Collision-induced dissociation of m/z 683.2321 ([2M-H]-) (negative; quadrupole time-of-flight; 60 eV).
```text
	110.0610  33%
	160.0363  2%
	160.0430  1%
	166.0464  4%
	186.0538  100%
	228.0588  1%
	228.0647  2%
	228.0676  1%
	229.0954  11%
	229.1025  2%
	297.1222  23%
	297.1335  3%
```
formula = C16H17F3N2O3
precursor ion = C32H33F6N4O6-
fragments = 297.1222 C15H16F3N2O-, 186.0538 C9H7F3N-, 110.0610 C6H8NO-
smiles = O=C(O)C1(C(=O)N2CCN(c3ccc(C(F)(F)F)cc3)CC2)CC1
